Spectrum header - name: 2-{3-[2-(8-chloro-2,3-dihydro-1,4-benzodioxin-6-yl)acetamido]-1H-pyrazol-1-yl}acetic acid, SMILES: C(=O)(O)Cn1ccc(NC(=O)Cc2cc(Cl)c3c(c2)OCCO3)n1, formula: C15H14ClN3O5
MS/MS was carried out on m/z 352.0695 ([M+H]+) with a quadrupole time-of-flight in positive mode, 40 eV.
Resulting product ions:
Dominant [> 30 %]: 183.0214 [C9H8ClO2+]
Intermediate [5–30 %]: 96.0561 [C4H6N3+] 142.0618 [C5H8N3O2+] 155.0264 [C8H8ClO+]
Minor [≤ 5 %]: 157.0053 [C7H6ClO2+] 165.0109 [C9H6ClO+]
